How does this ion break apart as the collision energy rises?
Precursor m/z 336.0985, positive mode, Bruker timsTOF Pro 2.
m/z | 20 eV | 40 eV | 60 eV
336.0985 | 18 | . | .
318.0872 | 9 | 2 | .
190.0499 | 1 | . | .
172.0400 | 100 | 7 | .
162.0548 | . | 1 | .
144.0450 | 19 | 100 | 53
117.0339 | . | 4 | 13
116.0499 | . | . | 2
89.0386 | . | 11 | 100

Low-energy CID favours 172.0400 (C10H6NO2+), whereas high-energy CID favours 89.0386 (C7H5+).
- Fragmented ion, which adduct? [M+H]+
- Peak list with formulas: 172.0400 C10H6NO2+, 144.0450 C9H6NO+, 117.0339 C8H5O+, 89.0386 C7H5+
- Formula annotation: C18H13N3O4
- Name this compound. 1-oxo-N-(3-oxo-3,4-dihydro-2H-1,4-benzoxazin-6-yl)-1,2-dihydroisoquinoline-3-carboxamide
- Write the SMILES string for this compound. c1(NC(=O)c2cc3ccccc3c(=O)[nH]2)ccc2c(c1)NC(=O)CO2
